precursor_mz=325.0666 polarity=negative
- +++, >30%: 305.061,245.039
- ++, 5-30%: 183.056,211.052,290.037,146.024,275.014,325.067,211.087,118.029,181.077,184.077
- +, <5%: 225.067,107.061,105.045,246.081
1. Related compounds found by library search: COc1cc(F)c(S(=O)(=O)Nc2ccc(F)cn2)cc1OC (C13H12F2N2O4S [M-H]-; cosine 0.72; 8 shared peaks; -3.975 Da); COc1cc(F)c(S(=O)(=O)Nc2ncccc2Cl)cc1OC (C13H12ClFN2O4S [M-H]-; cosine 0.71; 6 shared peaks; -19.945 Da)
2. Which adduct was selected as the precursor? [M-H]-
3. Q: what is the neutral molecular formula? C14H15FN2O4S
4. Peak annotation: 305.061 C14H13N2O4S-, 290.037 C13H10N2O4S-, 245.039 C12H9N2O2S-
5. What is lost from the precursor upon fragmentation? FH (hydrogen fluoride) to 305.061
6. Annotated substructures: methoxy, sulfonamide, benzene ring, pyridine, aryl fluoride
7. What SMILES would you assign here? COc1cc(F)c(S(=O)(=O)Nc2cc(C)ccn2)cc1OC
8. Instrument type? Bruker timsTOF Pro 2
9. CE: 20/40/60 eV combined
10. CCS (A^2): 173.6
